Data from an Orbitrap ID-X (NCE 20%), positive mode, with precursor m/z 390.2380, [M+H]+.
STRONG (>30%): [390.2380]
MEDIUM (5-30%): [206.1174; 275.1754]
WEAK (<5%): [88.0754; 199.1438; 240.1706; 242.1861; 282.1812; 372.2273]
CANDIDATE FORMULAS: C17H35F3NO3P (+0.1 ppm), C21H31N3O4 (-1.9 ppm), C14H28FN9O3 (+2.1 ppm), C14H31N9O2S (-3.6 ppm), C14H28F5N7 (-4.9 ppm); 21 CHNOPSFCl formulas within 5 ppm
FORMULA: C21H31N3O4
GROUPS: amide, lactam, methoxy, tertiary amine, benzene ring
SMILES: COCCN1CCC(N2CCCN(C(=O)COc3cccc(C)c3)CC2)C1=O
NAME: 1-(2-METHOXYETHYL)-3-{4-[2-(3-METHYLPHENOXY)ACETYL]-1,4-DIAZEPAN-1-YL}PYRROLIDIN-2-ONE
